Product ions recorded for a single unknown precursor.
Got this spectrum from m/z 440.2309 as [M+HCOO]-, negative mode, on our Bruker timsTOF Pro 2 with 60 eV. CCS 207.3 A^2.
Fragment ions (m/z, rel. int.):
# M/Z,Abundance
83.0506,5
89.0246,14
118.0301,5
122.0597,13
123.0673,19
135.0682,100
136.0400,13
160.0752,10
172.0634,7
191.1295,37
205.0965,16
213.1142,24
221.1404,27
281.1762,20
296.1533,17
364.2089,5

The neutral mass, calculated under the [M+HCOO]- assumption, is 440.2309 - 44.9982 = 395.2327 Da.
Even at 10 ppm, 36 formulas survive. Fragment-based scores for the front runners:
C22H29N5O2 +1.4 ppm, 100%
C21H33NO6 +4.8 ppm, 100%
C20H28F3N5 +7.6 ppm, 100%
C27H29N3 -8.7 ppm, 100%
C22H29N5O2 or C27H29N3? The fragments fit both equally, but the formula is C22H29N5O2 (+1.4 ppm, RDBE 11).
MS2 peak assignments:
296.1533 C16H18N5O-, loss of C7H12O3
221.1404 C11H17N4O-, loss of C12H13NO3
213.1142 C12H13N4-, loss of C11H17NO4
160.0752 C10H10NO-, loss of C13H20N4O3
135.0682 C6H7N4-, loss of C17H23NO4
123.0673 C5H7N4-, loss of C18H23NO4
122.0597 C7H8NO-, loss of C16H22N4O3
118.0301 C7H4NO-, loss of C16H26N4O3
83.0506 C5H7O-, loss of C18H23N5O3
The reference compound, c1cc(C(=O)NC2CC2)ccc1CN(C)c1cc(N2CCCC(CO)C2)ncn1, has the formula C22H29N5O2.
